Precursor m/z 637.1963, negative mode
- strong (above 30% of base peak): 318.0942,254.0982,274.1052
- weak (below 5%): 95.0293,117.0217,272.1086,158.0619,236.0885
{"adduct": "[2M-H]-", "formula": "C17H15F2NO3", "fragments": "318.0942 C17H14F2NO3-, 274.1052 C16H14F2NO-, 254.0982 C16H13FNO-", "groups": "carboxylic acid, amide, benzene ring, aryl fluoride", "smiles": "O=C(O)c1ccc(C(=O)NCCCc2cccc(F)c2)c(F)c1", "instrument": "Bruker timsTOF Pro 2", "collision_energy": "40 eV", "ccs": "251.2"}
